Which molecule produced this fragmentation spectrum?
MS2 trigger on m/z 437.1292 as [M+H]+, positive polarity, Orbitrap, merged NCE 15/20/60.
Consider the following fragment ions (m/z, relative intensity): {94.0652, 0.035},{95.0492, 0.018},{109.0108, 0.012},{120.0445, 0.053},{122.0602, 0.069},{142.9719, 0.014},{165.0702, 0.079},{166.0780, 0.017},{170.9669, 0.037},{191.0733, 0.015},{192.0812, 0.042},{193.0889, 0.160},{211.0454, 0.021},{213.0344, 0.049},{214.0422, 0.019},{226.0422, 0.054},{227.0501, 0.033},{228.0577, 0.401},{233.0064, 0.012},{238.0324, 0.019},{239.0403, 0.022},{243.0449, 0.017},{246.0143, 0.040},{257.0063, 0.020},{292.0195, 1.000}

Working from [M+H]+: M = 437.1292 - 1.0073 = 436.1219 Da.
Accurate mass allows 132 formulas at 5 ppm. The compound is C21H25ClN2O4S (-1.0 ppm, 10 rings plus double bonds).
Reading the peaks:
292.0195 C14H11ClNO2S+, loss of C7H15NO2
246.0143 C13H9ClNS+, loss of C8H17NO4
228.0577 C14H11ClN+, loss of C7H15NO4S
226.0422 C14H9ClN+, loss of C7H17NO4S
192.0812 C14H10N+, loss of C7H16ClNO4S
170.9669 C7H4ClOS+, loss of C14H22N2O3
165.0702 C13H9+, loss of C8H17ClN2O4S
Structural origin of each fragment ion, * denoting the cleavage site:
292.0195 *C1c2ccccc2N(C)S(=O)(=O)c2cc(Cl)ccc21
Structural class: Fatty Acyls / Fatty acids and conjugates
Compound: Tianeptine. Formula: C21H25ClN2O4S. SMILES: O=S1(=O)c2cc(Cl)ccc2C(NCCCCCCC(=O)O)c2ccccc2N1C.
